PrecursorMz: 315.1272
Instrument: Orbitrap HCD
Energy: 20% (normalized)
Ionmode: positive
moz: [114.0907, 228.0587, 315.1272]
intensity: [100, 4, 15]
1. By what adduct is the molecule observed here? [M+H]+
2. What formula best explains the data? C16H18N4OS
3. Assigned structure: c1ccc2c(c1)ccc1nnc(SCCN3CCOCC3)n12
